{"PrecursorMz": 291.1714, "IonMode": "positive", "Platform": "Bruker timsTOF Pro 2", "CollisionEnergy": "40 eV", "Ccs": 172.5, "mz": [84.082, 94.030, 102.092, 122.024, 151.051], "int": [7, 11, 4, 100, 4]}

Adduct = [M+H]+
Neutral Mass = 290.1630
Formula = C16H22N2O3
Smiles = O=C(c1cccnc1O)N1CCC(OC2CCCC2)CC1
